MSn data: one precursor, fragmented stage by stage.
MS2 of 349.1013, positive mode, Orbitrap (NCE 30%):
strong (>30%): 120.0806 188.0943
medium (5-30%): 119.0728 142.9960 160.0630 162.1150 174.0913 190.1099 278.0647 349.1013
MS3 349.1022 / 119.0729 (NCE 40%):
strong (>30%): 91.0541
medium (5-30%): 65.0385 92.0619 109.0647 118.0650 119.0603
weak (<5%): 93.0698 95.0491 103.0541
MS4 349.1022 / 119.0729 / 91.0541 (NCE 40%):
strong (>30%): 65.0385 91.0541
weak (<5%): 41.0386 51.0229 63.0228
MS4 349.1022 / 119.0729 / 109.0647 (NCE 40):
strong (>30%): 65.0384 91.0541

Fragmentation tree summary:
C17H18FN2O3S+, minus C9H9FNO3S gives C8H9N+, minus CH2N gives C7H7+
ADDUCT: [M+H]+
FORMULA: C17H17FN2O3S
SMILES: c1cc(N2CCC(NS(=O)(=O)c3cccc(F)c3)C2=O)ccc1C
NAME: 3-FLUORO-N-[1-(4-METHYLPHENYL)-2-OXOPYRROLIDIN-3-YL]BENZENE-1-SULFONAMIDE
